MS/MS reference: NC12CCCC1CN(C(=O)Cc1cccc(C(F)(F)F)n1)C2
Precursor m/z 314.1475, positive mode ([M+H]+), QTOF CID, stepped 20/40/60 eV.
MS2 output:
314.148 (100)  160.038 (58)  188.033 (43)  110.097 (30)  127.124 (17)  140.031 (9)  297.123 (9)  110.041 (6)  93.070 (5)  81.070 (5)  133.027 (4)  168.026 (3)  296.138 (3)  77.039 (2)  91.055 (2)
Collision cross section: 164.8
